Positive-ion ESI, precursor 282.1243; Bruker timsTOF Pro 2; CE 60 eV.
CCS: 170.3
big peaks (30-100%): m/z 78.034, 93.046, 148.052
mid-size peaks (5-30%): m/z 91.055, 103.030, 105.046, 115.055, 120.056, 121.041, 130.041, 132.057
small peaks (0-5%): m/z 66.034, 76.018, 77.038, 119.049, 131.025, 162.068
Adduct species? [M+H]+. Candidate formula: C16H15N3O2. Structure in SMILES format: c1(=O)c2ccncc2ncn1CC(O)Cc1ccccc1.
